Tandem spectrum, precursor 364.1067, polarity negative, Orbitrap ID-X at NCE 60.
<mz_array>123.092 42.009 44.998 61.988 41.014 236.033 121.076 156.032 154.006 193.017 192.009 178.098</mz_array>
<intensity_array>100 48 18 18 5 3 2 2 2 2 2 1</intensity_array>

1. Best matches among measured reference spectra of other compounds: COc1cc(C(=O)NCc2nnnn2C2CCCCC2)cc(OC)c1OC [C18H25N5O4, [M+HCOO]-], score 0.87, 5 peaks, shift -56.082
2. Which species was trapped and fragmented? [M+Cl]-
3. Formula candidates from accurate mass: C17H19N3O4 (-0.8 ppm), C13H23F3NO3P (+1.6 ppm), C17H25ClFNS (-2.2 ppm), C11H25Cl2N5O2 (-3.7 ppm); 23 CHNOPSFCl formulas within 5 ppm
4. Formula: C17H19N3O4
5. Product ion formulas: 123.092 C7H11N2-, 41.014 CHN2-
6. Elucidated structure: COc1cccc(N2CC(NC(=O)NCc3ccco3)CC2=O)c1
